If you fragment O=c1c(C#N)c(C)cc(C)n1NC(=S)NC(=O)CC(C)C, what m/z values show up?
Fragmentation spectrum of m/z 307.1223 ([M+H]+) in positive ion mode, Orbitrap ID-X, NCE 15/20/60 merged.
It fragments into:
206.0383:100 149.0706:37 148.0627:31 223.0650:23 57.0696:22 120.0678:14 85.0645:8 119.0599:8 164.0817:5 131.0599:5 104.0490:4 307.1222:4
